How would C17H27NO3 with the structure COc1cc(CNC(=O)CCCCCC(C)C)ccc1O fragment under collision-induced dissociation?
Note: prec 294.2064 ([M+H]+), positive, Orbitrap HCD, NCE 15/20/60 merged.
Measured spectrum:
>30% at m/z 137.0593.
5-30% at m/z 94.0409	122.0358	170.1538.
<5% at m/z 81.0694	123.1164.
